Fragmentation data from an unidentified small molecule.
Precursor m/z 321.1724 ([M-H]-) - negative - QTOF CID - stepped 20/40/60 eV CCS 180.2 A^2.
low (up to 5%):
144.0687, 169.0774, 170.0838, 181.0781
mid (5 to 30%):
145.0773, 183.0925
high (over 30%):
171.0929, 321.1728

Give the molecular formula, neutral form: C19H22N4O. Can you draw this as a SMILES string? Cc1ccc2[nH]c(C3CCCN3C(=O)c3ccc(C)n3C)nc2c1.
